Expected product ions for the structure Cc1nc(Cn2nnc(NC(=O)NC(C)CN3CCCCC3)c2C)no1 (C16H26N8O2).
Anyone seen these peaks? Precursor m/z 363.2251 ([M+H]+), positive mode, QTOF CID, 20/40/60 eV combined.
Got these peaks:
81.045 (71)(C4H5N2+) 84.081 (37)(C5H10N+)
86.096 (35)(C5H12N+) 97.040 (49)(C4H5N2O+)
98.097 (39)(C6H12N+) 101.071 (34)(C4H9N2O+)
113.072 (72)(C5H9N2O+) 123.067 (48)(C5H7N4+)
126.128 (791)(C8H16N+) 137.046 (102)(C5H5N4O+)
143.155 (376)(C8H19N2+) 150.078 (96)(C6H8N5+)
151.062 (50)(C6H7N4O+) 169.134 (1000)(C9H17N2O+)
179.068 (22)(C6H7N6O+) 192.089 (39)(C8H10N5O+)
193.072 (42) 221.079 (549)(C8H9N6O2+)
278.136 (73)(C11H16N7O2+) 363.226 (861)(C16H27N8O2+)
Ion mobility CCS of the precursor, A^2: 195.0
